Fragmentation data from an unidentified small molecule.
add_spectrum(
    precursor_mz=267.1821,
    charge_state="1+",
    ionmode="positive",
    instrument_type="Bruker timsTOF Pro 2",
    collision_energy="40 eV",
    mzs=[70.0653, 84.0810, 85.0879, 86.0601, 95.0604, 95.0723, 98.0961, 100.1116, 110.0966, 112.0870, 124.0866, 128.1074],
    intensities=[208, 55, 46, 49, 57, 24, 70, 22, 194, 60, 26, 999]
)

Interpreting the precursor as [M+H]+ gives M = 267.1821 - 1.0073, i.e. 266.1748 Da.
Mass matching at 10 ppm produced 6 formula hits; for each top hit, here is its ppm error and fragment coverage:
C13H22N4O2 +2.1 ppm, 100%
C10H23FN4O3 -2.2 ppm, 81%
C11H27N2O3P -4.2 ppm, 86%
C8H23ClN8 +5.3 ppm, 80%
On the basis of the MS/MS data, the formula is C13H22N4O2 (+2.1 ppm; 5 rings and double bonds).
Sub-formulas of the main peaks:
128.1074 C7H14NO+, loss of C6H9N3O
112.0870 C5H10N3+, loss of C8H13NO2
110.0966 C7H12N+, loss of C6H11N3O2
98.0961 C6H12N+, loss of C7H11N3O2
95.0604 C5H7N2+, loss of C8H16N2O2
84.0810 C5H10N+, loss of C8H13N3O2
70.0653 C4H8N+, loss of C9H15N3O2
Identified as Cc1n[nH]c(C)c1NC(=O)CN1CC(C)OC(C)C1 (molecular formula C13H22N4O2).
